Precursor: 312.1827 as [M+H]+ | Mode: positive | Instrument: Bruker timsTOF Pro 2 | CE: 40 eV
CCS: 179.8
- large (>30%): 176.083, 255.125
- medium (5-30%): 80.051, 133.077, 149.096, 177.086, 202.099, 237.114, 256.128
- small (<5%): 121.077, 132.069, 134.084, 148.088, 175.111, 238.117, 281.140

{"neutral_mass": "311.1746", "fragments": "255.125 C14H15N4O+, 237.114 C14H13N4+, 202.099 C11H12N3O+, 176.083 C9H10N3O+, 148.088 C8H10N3+, 134.084 C8H10N2+, 133.077 C8H9N2+, 80.051 C5H6N+", "formula": "C17H21N5O", "rdbe": "10", "smiles": "CN1CCN(c2cc(CNC(=O)c3ccccn3)ccn2)CC1"}
